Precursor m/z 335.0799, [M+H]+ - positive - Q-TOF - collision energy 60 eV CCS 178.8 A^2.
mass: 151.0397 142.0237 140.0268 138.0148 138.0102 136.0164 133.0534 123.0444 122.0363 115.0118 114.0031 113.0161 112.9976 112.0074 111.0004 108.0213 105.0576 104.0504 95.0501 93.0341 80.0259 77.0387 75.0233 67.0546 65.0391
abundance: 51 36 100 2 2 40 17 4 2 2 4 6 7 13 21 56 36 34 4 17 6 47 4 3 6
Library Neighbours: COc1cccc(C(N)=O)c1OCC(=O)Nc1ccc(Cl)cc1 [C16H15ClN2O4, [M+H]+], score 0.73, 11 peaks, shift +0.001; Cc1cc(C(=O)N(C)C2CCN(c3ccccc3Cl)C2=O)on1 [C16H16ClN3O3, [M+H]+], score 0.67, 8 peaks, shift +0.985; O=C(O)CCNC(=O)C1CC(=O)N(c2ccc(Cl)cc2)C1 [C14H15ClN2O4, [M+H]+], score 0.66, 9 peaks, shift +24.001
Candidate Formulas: C16H15ClN2O4 (+1.8 ppm), C13H22Cl2F2OS (-3.1 ppm), C9H17F2N2O7P (-4.6 ppm), C10H15F4N2O4P (+6.2 ppm); 99 CHNOPSFCl formulas within 10 ppm
Formula: C16H15ClN2O4
Fragments: 151.0397 C8H7O3+, 140.0268 C7H7ClN+, 105.0576 C7H7N+, 104.0504 C7H6N+, 77.0387 C6H5+
Diagnostic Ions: 77.0387 = phenyl
Rdbe: 10
Smiles: COc1cccc(C(N)=O)c1OCC(=O)Nc1cccc(Cl)c1
